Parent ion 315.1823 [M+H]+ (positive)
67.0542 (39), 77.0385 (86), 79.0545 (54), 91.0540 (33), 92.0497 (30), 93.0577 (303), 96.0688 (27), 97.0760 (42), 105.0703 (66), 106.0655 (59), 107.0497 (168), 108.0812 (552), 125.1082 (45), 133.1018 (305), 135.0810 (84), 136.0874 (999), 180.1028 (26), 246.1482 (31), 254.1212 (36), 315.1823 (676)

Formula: C17H22N4O2
Diagnostic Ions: 107.0497 = hydroxybenzyl, 91.0540 = benzyl/tropylium, 77.0385 = phenyl
Groups: amide, benzene ring
Smiles: CCOc1ccc(CC(=O)NC2CCc3nnn(C)c3C2)cc1
Instrument: Bruker timsTOF Pro 2
Collision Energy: 20/40/60 eV combined
Ccs: 175.7
